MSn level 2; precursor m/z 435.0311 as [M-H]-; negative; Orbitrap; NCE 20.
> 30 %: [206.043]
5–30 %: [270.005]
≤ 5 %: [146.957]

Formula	C19H17FN2O3S3
Smiles	CSc1cccc(NC(=O)c2sccc2S(=O)(=O)N(C)c2ccc(F)cc2)c1
